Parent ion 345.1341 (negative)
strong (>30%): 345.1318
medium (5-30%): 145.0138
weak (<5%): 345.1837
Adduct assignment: [M-H]-
Candidate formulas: C19H22O6 (-0.8 ppm), C10H24F2N6OS2 (-2.1 ppm), C18H17F3N4 (+2.4 ppm), C12H28ClN2O5P (-3.1 ppm); 37 CHNOPSFCl formulas within 5 ppm
Formula: C19H22O6
What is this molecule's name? Isotaxiresinol
Predicted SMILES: COc1cc2c(cc1O)C(c1ccc(O)c(O)c1)C(CO)C(CO)C2
Instrument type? Orbitrap ID-X
Energy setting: 20% (normalized)
